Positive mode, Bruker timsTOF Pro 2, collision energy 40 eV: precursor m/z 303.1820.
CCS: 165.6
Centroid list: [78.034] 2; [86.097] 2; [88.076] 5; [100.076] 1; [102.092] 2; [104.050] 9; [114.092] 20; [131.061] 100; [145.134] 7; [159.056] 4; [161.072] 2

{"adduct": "[M+H]+", "precursor_ion": "C16H23N4O2+", "fragments": "145.134 C7H17N2O+, 131.061 C8H7N2+, 114.092 C6H12NO+, 104.050 C7H6N+, 88.076 C4H10NO+", "formula": "C16H22N4O2", "groups": "amide; tertiary amine; pyridine; morpholine; pyrazole", "name": "N-methyl-N-[(4-methylmorpholin-2-yl)methyl]-2-{pyrazolo[1,5-a]pyridin-3-yl}acetamide", "smiles": "N(C)(CC1CN(C)CCO1)C(=O)Cc1cnn2ccccc12"}
